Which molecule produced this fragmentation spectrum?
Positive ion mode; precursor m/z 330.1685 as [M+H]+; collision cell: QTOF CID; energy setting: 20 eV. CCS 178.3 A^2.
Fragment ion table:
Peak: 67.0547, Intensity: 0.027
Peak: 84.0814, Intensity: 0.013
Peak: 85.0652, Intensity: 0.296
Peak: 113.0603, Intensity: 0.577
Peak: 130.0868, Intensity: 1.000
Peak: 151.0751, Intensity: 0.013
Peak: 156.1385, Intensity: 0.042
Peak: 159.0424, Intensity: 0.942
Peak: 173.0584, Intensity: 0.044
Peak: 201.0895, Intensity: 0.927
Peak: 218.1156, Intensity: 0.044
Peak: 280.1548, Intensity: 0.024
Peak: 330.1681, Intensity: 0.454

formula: C17H22F3NO2
groups: amide, benzene ring, trifluoromethyl
smiles: CCCC(NC(=O)C1CCOCC1)c1cccc(C(F)(F)F)c1
